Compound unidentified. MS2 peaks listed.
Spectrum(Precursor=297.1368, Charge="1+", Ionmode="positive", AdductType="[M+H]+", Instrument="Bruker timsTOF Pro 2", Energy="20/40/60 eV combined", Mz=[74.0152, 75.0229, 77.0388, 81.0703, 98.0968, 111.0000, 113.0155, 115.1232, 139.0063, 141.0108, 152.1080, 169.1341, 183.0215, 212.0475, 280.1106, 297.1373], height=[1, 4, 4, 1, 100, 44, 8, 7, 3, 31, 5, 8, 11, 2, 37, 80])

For [M+H]+ the neutral molecule weighs 297.1368 - 1.0073 = 296.1295.
Of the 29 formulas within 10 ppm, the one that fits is C15H21ClN2O2 (+1.2 ppm, RDBE 6).
Identify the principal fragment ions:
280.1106 C15H19ClNO2+, loss of ammonia (H3N)
183.0215 C9H8ClO2+, loss of C6H14N2
169.1341 C9H17N2O+, loss of C6H5ClO
141.0108 C7H6ClO+, loss of C8H16N2O
113.0155 C6H6Cl+, loss of C9H16N2O2
111.0000 C6H4Cl+, loss of C9H18N2O2
98.0968 C6H12N+, loss of C9H10ClNO2
Parts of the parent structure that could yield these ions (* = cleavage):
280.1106 *C1CCN(C(=O)CCOc2cccc(Cl)c2)C(C)C1
183.0215 *C(=O)CCOc1cccc(Cl)c1
169.1341 *CCC(=O)N1CCC(N)CC1C
141.0108 *COc1cccc(Cl)c1
These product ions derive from CC1CC(N)CCN1C(=O)CCOc1cccc(Cl)c1, molecular formula C15H21ClN2O2.
